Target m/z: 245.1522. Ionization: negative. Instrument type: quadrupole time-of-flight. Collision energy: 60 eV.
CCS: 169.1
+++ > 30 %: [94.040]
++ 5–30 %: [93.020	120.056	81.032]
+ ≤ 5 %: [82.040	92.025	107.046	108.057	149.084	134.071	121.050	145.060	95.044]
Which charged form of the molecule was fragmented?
[M-H]-
Parent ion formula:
C12H17N6-
Based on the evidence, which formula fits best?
C12H18N6
Suggested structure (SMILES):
Cn1nccc1CN1CCCCC1c1nc[nH]n1
Molecule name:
1-[(1-methyl-1H-pyrazol-5-yl)methyl]-2-(1H-1,2,4-triazol-3-yl)piperidine
